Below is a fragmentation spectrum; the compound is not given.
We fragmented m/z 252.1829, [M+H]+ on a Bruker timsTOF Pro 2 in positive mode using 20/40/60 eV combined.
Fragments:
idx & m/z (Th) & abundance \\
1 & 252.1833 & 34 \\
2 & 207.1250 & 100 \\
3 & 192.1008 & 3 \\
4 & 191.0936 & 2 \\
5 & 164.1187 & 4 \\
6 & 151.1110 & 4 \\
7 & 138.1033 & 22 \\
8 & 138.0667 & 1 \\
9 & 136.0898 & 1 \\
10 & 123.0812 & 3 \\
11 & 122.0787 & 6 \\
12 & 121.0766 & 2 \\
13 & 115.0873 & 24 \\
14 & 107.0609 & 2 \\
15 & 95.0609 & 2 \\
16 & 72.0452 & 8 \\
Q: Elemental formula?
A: C12H21N5O
Q: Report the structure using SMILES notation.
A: CC(C)c1nccc(NCCNC(=O)N(C)C)n1
